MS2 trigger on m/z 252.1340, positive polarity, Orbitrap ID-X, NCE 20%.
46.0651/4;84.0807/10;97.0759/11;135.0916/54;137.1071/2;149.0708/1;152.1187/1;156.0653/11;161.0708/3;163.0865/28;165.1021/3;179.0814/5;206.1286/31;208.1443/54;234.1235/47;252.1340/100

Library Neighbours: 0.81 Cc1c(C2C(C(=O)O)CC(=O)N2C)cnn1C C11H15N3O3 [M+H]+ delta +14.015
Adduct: [M+H]+
Formula: C12H17N3O3
Precursor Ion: C12H18N3O3+
Smiles: CCN1C(=O)CC(C(=O)O)C1c1cnn(C)c1C
